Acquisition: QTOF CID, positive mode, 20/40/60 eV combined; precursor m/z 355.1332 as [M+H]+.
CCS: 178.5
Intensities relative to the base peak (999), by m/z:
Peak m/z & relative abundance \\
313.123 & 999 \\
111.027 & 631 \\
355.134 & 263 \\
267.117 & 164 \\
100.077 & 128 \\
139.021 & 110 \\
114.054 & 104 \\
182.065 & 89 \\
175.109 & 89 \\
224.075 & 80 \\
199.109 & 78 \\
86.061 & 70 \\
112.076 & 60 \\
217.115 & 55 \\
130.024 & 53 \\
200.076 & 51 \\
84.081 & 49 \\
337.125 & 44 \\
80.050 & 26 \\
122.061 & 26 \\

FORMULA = C16H22N2O5S
SMILES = C1(CN(CC(=O)O)C(C)=O)CN(C(=O)Cc2ccc(C)s2)CCO1
NAME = 2-[N-({4-[2-(5-methylthiophen-2-yl)acetyl]morpholin-2-yl}methyl)acetamido]acetic acid
